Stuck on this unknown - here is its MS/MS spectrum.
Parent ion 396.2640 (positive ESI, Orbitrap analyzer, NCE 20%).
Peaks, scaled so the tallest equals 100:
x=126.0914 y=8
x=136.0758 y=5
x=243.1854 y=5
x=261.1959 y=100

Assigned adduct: [M+H]+. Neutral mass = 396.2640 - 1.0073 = 395.2567 Da.
Only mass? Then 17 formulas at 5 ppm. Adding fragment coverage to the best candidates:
C14H31F2N9O2 -0.4 ppm, 95%
C24H33N3O2 -1.4 ppm, 100%
C15H35FN7O2P -1.7 ppm, 95%
C17H30FN9O +2.5 ppm, 100%
C21H34FN3O3 -4.3 ppm, 100%
Tied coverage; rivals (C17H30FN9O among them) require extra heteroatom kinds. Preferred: C24H33N3O2, -1.4 ppm, RDBE 10.
Observed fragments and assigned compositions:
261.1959 C16H25N2O+, loss of C8H9NO
243.1854 C16H23N2+, loss of C8H11NO2
136.0758 C8H10NO+, loss of C16H24N2O
126.0914 C7H12NO+, loss of C17H22N2O
Fragment-to-structure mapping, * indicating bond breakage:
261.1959 *N1CCC(CC(=O)NCc2ccc(CC)cc2)CC1
136.0758 *C(=O)c1[nH]c(C)c(C)c1C
In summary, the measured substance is CCc1ccc(CNC(=O)CC2CCN(C(=O)c3[nH]c(C)c(C)c3C)CC2)cc1, of composition C24H33N3O2.
